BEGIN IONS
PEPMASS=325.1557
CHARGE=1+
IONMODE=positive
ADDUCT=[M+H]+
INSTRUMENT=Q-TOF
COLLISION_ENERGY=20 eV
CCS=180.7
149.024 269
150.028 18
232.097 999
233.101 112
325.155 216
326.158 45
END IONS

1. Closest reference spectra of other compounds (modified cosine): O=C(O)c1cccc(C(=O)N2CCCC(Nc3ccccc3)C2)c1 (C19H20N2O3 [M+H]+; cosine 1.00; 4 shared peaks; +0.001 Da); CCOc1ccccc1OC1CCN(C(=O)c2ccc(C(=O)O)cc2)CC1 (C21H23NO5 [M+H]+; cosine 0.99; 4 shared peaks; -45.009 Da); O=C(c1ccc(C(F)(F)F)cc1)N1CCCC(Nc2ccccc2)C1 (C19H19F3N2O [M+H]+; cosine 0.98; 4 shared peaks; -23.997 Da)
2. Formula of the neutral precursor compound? C19H20N2O3
3. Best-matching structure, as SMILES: O=C(O)c1ccc(C(=O)N2CCCC(Nc3ccccc3)C2)cc1
4. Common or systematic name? 4-[3-(phenylamino)piperidine-1-carbonyl]benzoic acid
